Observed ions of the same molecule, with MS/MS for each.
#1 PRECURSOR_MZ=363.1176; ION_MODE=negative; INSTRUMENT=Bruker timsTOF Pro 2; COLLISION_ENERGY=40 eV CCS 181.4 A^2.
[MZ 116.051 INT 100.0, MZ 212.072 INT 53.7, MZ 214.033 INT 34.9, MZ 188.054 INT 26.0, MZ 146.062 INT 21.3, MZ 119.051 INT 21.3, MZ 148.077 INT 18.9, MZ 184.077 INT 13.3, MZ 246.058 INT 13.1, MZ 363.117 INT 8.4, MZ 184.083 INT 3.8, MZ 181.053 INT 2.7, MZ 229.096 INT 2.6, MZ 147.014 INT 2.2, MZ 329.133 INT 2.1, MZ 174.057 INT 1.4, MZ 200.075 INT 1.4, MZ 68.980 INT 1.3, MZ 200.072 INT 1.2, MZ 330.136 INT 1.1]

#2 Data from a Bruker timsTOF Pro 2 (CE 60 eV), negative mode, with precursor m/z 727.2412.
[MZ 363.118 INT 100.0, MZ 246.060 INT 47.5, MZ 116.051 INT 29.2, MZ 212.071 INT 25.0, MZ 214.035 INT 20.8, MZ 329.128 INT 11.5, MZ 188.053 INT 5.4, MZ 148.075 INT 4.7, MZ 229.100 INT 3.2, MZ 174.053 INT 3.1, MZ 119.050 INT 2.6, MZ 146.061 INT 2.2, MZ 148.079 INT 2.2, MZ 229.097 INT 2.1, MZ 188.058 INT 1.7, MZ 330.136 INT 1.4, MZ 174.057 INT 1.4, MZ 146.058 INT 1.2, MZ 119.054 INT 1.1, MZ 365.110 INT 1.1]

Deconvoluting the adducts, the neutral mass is 364.1249 from 363.1176 as [M-H]-; 364.1242 from 727.2412 as [2M-H]-.
Question: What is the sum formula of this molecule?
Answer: C21H20N2O2S
Question: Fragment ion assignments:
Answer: from the [M-H]- precursor, 214.033 C12H8NOS-, 188.054 C11H10NS-, 146.062 C9H8NO-, 119.051 C8H7O-, 116.051 C8H6N-
Question: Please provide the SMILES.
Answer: O=C(Cc1csc(Cc2ccccc2)n1)N1CCc2ccc(O)cc2C1
